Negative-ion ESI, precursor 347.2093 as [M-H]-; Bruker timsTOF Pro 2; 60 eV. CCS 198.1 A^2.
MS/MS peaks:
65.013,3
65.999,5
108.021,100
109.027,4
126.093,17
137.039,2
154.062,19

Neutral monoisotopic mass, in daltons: 348.2161. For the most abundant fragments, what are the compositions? 154.062 C6H8N3O2-; 126.093 C7H12NO-; 108.021 C4H2N3O-; 65.999 C3NO-. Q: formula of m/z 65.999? C3NO-. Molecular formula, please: C18H28N4O3. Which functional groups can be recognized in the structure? ester; amide; piperidine; pyrazole. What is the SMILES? CCOC(=O)c1c[nH]n(C2CCN(C(=O)C3CCCCC3)CC2)c1=N.
